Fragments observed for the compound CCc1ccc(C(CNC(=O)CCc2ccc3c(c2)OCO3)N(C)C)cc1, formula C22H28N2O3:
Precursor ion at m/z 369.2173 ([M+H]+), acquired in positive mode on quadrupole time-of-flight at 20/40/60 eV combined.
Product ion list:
Product m/z	intensity	Ion
77.0386	4	C6H5+
91.0547	4	C7H7+
118.0657	4	C8H8N+
119.0734	20	C8H9N+
120.0808	8	C8H10N+
131.0860	9	C10H11+
135.0445	75	C8H7O2+
148.1126	100	C10H14N+
149.0599	2	C9H9O2+
177.0551	2	C10H9O3+
324.1602	58	C20H22NO3+
369.2178	9	C22H29N2O3+
